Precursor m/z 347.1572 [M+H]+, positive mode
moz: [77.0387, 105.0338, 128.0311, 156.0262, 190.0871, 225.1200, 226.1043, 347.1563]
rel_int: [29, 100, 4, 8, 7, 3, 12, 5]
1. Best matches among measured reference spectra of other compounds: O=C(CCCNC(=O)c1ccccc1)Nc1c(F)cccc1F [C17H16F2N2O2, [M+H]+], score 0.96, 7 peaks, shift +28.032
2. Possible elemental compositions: C19H20F2N2O2 (+1.8 ppm), C12H27ClN2O7 (-2.2 ppm), C15H29Cl2FO3 (+6.2 ppm), C12H26O11 (+7.0 ppm); 67 CHNOPSFCl formulas within 10 ppm
3. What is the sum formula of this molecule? C19H20F2N2O2
4. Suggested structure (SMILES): CCN(C(=O)CCCNC(=O)c1ccccc1)c1ccc(F)c(F)c1
5. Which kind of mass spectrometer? Bruker timsTOF Pro 2
6. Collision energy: stepped 20/40/60 eV
7. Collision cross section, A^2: 183.3
